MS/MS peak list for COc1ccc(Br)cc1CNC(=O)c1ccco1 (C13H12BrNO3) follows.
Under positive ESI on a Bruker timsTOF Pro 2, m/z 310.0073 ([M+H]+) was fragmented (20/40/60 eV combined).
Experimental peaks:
89.0391:16[C7H5+] 90.0466:23[C7H6+] 92.0622:4[C7H8+] 95.0133:7[C5H3O2+] 120.0574:3[C8H8O+] 168.9654:63[C7H6Br+] 170.9810:5[C7H8Br+] 198.9764:100[C8H8BrO+]
